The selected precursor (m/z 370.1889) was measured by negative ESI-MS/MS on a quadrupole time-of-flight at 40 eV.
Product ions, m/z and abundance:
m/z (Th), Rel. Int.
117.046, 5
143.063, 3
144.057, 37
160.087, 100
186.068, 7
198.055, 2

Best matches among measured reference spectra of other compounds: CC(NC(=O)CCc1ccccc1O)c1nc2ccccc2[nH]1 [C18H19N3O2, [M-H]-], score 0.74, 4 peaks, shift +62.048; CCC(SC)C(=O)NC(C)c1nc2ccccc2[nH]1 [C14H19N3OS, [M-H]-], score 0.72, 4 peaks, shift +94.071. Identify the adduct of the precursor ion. [M+HCOO]-. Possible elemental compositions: C18H23N5O (+1.3 ppm), C16H28N3O2P (-3.7 ppm), C15H33ClNO2P (-9.4 ppm); 22 CHNOPSFCl formulas within 10 ppm. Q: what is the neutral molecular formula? C18H23N5O. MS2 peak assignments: 186.068 C10H8N3O-; 160.087 C9H10N3-; 144.057 C8H6N3-; 143.063 C9H7N2-. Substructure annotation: urea; benzene ring. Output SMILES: CC(NC(=O)NC(C1CC1)C1CC1)c1cccc(-n2cncn2)c1. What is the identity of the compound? 3-(dicyclopropylmethyl)-1-{1-[3-(1H-1,2,4-triazol-1-yl)phenyl]ethyl}urea.
